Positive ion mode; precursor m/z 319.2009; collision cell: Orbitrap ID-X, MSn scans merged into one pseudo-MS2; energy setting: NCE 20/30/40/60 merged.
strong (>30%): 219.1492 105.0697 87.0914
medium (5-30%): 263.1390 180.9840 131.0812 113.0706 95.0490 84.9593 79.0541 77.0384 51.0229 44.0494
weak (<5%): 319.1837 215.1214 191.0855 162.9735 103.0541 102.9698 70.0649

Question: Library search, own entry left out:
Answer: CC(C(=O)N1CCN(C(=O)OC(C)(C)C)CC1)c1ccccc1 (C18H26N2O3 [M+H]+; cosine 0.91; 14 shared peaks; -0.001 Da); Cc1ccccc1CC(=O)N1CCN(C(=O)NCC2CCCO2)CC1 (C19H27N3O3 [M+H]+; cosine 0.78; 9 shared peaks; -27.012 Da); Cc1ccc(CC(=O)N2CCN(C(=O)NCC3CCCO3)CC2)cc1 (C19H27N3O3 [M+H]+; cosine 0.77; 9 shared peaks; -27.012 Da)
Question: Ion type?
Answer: [M+H]+
Question: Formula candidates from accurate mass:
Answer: C8H24F2N8O3 (-1.0 ppm), C18H26N2O3 (-2.3 ppm), C11H26N8OS (-4.4 ppm); 9 CHNOPSFCl formulas within 5 ppm
Question: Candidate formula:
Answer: C18H26N2O3
Question: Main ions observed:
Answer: 219.1492 C13H19N2O+; 105.0697 C8H9+; 87.0914 C4H11N2+
Question: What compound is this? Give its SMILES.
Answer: Cc1ccccc1CC(=O)N1CCN(C(=O)OC(C)(C)C)CC1
